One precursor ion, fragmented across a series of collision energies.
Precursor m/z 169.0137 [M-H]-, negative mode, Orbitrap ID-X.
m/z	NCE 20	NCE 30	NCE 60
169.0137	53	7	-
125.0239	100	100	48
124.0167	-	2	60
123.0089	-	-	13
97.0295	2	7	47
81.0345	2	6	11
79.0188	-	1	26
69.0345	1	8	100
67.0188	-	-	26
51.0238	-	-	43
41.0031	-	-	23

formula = C7H6O5
smiles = O=C(O)c1cc(O)c(O)c(O)c1
name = Gallic acid
